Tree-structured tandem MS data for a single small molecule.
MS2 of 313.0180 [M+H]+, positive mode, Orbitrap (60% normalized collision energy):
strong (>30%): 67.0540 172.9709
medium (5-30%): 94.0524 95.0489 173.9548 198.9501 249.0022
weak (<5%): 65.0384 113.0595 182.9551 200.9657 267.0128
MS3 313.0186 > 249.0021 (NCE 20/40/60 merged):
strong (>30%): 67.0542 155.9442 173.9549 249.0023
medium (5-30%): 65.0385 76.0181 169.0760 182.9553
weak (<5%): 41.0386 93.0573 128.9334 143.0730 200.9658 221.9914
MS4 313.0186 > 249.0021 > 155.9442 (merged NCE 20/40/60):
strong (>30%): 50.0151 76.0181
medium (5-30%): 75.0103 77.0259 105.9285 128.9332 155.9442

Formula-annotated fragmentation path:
C12H14BrN2O3+ -(CH4O3)-> C11H10BrN2+ -(C6H7N)-> C5H3BrN+
Chemical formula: C12H13BrN2O3. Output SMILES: O=C(O)C1CCC(C(=O)Nc2ccc(Br)cn2)C1.
